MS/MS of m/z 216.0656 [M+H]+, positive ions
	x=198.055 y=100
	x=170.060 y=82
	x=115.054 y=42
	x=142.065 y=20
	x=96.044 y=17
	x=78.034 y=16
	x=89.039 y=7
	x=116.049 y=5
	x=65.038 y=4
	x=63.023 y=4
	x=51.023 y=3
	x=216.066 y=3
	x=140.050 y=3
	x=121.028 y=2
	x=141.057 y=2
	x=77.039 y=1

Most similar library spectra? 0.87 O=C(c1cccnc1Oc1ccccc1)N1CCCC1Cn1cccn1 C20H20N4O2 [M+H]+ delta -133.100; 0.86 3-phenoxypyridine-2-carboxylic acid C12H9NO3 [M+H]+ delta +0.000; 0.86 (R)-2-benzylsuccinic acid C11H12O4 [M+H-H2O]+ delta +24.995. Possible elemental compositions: C12H9NO3 (+0.4 ppm), C10H11F2NS (+1.4 ppm), C7H12F3NOS (-3.9 ppm), C7H10ClN5O (+4.4 ppm), C9H10FNO4 (-4.9 ppm); 7 CHNOPSFCl formulas within 5 ppm. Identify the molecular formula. C12H9NO3. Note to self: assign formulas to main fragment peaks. 198.055 C12H8NO2+; 170.060 C11H8NO+; 142.065 C10H8N+; 96.044 C5H6NO+; 78.034 C5H4N+. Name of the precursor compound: 2-(pyridin-2-yloxy)benzoic acid. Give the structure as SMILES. O=C(O)c1ccccc1Oc1ccccn1. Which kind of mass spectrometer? Orbitrap ID-X, MSn scans merged into one pseudo-MS2. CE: stepped or merged NCE 15/20/30/40/60.
